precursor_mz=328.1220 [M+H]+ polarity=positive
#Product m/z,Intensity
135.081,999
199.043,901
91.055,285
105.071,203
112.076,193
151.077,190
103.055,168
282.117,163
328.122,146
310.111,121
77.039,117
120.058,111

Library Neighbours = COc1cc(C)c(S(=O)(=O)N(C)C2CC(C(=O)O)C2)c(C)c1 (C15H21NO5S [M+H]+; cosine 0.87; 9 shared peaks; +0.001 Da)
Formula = C15H21NO5S
Precursor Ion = C15H22NO5S+
Diagnostic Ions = 77.039 = phenyl
Smiles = C(=O)(O)C1CCN(S(=O)(=O)c2cc(C)c(OC)cc2C)CC1
Instrument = Bruker timsTOF Pro 2
Collision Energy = stepped 20/40/60 eV
Ccs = 173.0
